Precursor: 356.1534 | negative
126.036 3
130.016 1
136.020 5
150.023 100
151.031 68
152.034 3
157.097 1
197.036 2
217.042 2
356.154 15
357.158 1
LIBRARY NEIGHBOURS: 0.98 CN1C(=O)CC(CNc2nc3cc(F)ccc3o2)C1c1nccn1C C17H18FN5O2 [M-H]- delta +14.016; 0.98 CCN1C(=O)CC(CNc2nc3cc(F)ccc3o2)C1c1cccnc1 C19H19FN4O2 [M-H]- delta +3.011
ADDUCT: [M-H]-
CANDIDATE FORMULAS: C12H28ClN5O3S (+1.5 ppm), C18H20FN5O2 (+1.6 ppm), C15H24ClF4N3 (+3.3 ppm); 53 CHNOPSFCl formulas within 10 ppm
FORMULA: C18H20FN5O2
SMILES: CCN1C(=O)CC(CNc2nc3cc(F)ccc3o2)C1c1nccn1C
INSTRUMENT: Bruker timsTOF Pro 2
COLLISION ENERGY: 40 eV
CCS: 184.1
